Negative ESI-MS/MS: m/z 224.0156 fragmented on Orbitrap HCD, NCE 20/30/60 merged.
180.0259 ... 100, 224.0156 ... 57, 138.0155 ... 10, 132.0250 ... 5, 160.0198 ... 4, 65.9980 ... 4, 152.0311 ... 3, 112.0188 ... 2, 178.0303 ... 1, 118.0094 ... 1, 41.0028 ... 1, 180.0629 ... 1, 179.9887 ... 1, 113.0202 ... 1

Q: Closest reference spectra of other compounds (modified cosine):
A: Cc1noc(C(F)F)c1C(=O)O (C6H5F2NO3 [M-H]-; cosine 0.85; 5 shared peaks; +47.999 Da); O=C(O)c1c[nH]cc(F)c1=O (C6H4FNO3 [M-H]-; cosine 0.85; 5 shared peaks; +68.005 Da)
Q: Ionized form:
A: [M-H]-
Q: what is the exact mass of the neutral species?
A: 225.0237
Q: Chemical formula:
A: C10H5F2NO3
Q: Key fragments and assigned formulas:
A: 180.0259 C9H4F2NO-, 160.0198 C9H3FNO-, 132.0250 C8H3FN-
Q: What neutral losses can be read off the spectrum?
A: CO2 (carbon dioxide) to 180.0259
Q: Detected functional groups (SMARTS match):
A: carboxylic acid; benzene ring; pyridine; aryl fluoride
Q: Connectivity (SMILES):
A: O=C(O)c1c[nH]c2cc(F)c(F)cc2c1=O
